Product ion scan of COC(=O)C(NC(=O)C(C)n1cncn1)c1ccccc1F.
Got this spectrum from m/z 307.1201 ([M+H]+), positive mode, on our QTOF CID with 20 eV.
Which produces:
Minor (0-5%): 96.0558 [C4H6N3+] | Intermediate (5-30%): 227.0931 [C12H11N4O+]; 210.0933 [C11H13FNO2+]; 178.0667 [C10H9FNO+]; 167.0510 [C9H8FO2+]; 150.0721 [C9H9FN+]; 139.0560 [C8H8FO+]; 124.0568 [C7H7FN+]; 88.0395 [C3H6NO2+] | Dominant (30-100%): 307.1205 [C14H16FN4O3+]; 247.0996 [C12H12FN4O+]; 123.0610 [C8H8F+]
Ion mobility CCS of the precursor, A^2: 172.9
